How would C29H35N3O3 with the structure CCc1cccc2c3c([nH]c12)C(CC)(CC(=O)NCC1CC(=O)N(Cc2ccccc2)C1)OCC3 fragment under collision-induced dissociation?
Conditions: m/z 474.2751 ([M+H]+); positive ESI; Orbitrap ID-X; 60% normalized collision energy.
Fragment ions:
172.112	1000
224.144	865
195.104	391
91.054	375
210.128	295
144.081	258
143.073	213
252.138	210
209.120	159
182.097	154
196.112	146
181.089	121
228.139	99
180.081	75
194.097	65
168.081	53
